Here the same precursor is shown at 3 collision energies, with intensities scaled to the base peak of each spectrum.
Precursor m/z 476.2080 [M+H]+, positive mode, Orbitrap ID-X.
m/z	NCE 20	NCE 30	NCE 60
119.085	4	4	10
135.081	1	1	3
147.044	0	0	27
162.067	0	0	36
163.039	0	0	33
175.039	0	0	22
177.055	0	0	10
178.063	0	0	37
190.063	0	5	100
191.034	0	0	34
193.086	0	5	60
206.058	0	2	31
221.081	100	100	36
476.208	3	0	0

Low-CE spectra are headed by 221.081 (C12H13O4+); high-CE spectra are headed by 190.063 (C11H10O3+).
{"fragments": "221.081 C12H13O4+, 206.058 C11H10O4+, 193.086 C11H13O3+, 190.063 C11H10O3+, 178.063 C10H10O3+, 177.055 C10H9O3+, 175.039 C10H7O3+, 163.039 C9H7O3+", "formula": "C28H29NO6", "smiles": "COc1cc(C=Cc2ccc(NC(=O)C=Cc3cc(OC)c(OC)c(OC)c3)cc2)cc(OC)c1", "name": "STAT3-IN-1"}
